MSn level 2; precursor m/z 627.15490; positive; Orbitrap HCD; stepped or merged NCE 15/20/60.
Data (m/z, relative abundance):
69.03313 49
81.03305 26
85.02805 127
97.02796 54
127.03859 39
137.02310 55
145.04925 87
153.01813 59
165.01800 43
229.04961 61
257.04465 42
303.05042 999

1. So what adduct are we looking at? [M+H]+
2. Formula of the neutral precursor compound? C27H30O17
3. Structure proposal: O=c1c(OC2OC(CO)C(O)C(O)C2OC2OC(CO)C(O)C(O)C2O)c(-c2ccc(O)c(O)c2)oc2cc(O)cc(O)c12
4. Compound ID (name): Baimaside
5. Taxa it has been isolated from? Equisetum arvense, Warburgia stuhlmannii, Thevetia peruviana, Ranunculus peltatus and 12 more
